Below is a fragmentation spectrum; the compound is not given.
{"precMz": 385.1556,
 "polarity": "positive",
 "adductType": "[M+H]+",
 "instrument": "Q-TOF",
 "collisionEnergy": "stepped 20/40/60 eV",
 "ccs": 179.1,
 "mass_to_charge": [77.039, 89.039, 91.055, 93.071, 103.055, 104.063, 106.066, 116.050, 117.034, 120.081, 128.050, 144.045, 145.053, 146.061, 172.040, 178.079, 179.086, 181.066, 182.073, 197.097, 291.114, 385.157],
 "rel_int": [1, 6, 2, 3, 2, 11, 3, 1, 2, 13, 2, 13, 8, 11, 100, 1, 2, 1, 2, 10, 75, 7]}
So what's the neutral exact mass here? 384.1474
What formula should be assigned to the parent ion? C24H21N2O3+
Q: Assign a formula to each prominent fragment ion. 291.114 C18H15N2O2+; 172.040 C10H6NO2+; 120.081 C8H10N+
Can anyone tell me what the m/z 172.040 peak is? C10H6NO2+
What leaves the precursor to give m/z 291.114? C6H6O
Molecular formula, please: C24H20N2O3
Rings/DBs: 16
Groups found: amide, benzene ring, pyridine
Annotated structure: c1cccc2c(C(=O)NCc3ccc(COc4ccccc4)cc3)c[nH]c(=O)c12
Q: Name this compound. 1-oxo-N-{[4-(phenoxymethyl)phenyl]methyl}-1,2-dihydroisoquinoline-4-carboxamide
